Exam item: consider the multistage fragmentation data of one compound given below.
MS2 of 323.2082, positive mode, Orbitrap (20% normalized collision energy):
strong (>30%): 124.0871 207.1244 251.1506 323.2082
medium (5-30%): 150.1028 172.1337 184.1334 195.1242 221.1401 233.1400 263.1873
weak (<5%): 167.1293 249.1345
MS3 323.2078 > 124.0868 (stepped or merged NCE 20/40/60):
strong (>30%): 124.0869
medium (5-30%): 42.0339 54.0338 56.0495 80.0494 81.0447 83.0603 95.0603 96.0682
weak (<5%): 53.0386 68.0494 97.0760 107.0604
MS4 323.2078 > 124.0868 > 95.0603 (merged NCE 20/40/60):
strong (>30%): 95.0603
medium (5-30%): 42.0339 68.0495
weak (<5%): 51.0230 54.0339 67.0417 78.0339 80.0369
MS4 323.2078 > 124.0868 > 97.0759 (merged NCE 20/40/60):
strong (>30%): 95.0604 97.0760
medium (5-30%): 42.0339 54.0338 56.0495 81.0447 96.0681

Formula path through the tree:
C16H27N4O3+ -(C10H17NO3)-> C6H10N3+ -(CH3N)-> C5H7N2+
C16H27N4O3+ -(C10H17NO3)-> C6H10N3+ -(CHN)-> C5H9N2+
Q: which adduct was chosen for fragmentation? [M+H]+. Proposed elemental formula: C16H26N4O3. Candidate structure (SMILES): Cc1cc(N2CCC(N3CC(CO)OC(C)(C)C3)C2=O)n(C)n1.
